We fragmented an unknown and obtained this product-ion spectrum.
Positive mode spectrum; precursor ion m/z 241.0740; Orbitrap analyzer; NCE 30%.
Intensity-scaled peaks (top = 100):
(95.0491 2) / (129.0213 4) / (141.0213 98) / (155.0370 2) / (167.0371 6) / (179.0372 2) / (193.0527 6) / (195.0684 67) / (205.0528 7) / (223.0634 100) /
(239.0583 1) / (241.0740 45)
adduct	[M+H]+
neutral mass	240.0666
neutral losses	H2O (water) to 223.0634; H4O2 (two waters) to 205.0528; CH2O2 (formic acid (or H2O + CO)) to 195.0684; C3H6O2 (C3H6O2 (methyl acetate or propionic acid)) to 167.0371
formula	C11H13ClN2O2
smiles	O=C(O)C1CCN(c2ccc(Cl)cn2)CC1
